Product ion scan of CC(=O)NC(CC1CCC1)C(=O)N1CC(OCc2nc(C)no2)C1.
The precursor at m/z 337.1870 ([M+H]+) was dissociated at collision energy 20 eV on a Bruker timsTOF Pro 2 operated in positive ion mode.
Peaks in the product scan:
98.098:43[C6H12N+] 140.108:49[C8H14NO+] 170.091:42[C7H12N3O2+] 171.087:40 250.087:24 268.099:14 337.185:100[C16H25N4O4+]
Collision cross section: 249.5
